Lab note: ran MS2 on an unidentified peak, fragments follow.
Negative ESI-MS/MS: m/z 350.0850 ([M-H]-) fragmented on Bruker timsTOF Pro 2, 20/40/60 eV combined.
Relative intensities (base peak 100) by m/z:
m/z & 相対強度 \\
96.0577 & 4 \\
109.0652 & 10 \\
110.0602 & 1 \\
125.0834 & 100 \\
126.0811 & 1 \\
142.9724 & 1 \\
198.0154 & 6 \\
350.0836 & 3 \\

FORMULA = C15H18ClN5OS
GROUPS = urea; thioether; benzene ring; aryl chloride
SMILES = CCc1nc(CNC(=O)NC2CCSc3ccc(Cl)cc32)n[nH]1
